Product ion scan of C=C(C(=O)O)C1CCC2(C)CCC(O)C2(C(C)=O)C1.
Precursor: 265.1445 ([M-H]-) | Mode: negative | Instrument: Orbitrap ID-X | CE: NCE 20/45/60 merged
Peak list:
# small (<5%)
71.050 [C4H7O-], 81.071 [C6H9-], 161.097 [C11H13O-], 165.128 [C11H17O-], 221.154 [C14H21O2-]
# medium (5-30%)
57.034 [C3H5O-], 59.013 [C2H3O2-], 203.143 [C14H19O-], 247.133 [C15H19O3-]
# large (>30%)
265.143 [C15H21O4-]
